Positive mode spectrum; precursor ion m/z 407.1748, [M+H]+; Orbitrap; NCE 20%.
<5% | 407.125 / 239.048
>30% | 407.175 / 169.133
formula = C19H26N4O4S
smiles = C(Cc1noc(C(=O)NCCN2CCC(C)CC2)n1)S(=O)(=O)c1ccccc1
name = 3-[2-(BENZENESULFONYL)ETHYL]-N-[2-(4-METHYLPIPERIDIN-1-YL)ETHYL]-1,2,4-OXADIAZOLE-5-CARBOXAMIDE
